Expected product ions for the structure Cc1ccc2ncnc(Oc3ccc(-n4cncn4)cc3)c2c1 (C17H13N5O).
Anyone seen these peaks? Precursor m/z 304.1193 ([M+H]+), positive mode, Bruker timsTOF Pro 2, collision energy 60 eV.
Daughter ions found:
106.0661		100
77.0399		90 = C6H5+
90.0352		58
79.0553		58 = C6H7+
144.0528		31
116.0505		30
89.0396		29
134.0611		15
161.0719		12 = C9H9N2O+
91.0555		8
171.0671		7
CCS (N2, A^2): 177.9
